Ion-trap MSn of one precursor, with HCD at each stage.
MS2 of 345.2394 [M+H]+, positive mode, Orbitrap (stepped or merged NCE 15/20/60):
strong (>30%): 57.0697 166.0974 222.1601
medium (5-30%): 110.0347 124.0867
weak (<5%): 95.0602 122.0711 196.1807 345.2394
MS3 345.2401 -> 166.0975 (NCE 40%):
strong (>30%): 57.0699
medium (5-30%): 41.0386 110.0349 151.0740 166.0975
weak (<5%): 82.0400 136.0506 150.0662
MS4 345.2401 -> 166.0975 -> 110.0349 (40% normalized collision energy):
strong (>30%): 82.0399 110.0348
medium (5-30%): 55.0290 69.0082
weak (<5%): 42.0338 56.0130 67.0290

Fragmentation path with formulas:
C18H29N6O+ -(C10H17N3)-> C8H12N3O+ -(C4H8)-> C4H4N3O+
Formula: C18H28N6O
Smiles: c1(CNC(=O)Nc2cc(C(C)(C)C)nn2C(C)(C)C)ccnc(C)n1
